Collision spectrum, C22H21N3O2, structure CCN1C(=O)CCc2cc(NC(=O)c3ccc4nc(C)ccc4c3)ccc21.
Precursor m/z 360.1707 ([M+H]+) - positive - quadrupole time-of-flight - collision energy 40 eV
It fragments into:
strong (>30%): 143.0736 [C10H9N+] 170.0610 [C11H8NO+] 332.1404 [C20H18N3O2+] 360.1717 [C22H22N3O2+]
medium (5-30%): 142.0658 [C10H8N+] 318.1606 [C20H20N3O+]
weak (<5%): 190.1107 [C11H14N2O+] 303.1372 330.1254 [C20H16N3O2+]
Ion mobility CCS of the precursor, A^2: 201.8
